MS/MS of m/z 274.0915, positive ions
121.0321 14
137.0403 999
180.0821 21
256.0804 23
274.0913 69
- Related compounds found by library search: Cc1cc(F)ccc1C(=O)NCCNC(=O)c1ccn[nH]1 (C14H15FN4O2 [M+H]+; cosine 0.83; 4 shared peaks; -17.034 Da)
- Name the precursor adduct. [M+H]+
- Composition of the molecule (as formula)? C12H16FNO3S
- Please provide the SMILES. CCS(=O)(=O)CCNC(=O)c1cc(C)ccc1F
- Any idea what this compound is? N-[2-(ethanesulfonyl)ethyl]-2-fluoro-5-methylbenzamide
- MS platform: Bruker timsTOF Pro 2
- Which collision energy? 20 eV
- Collision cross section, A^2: 156.6
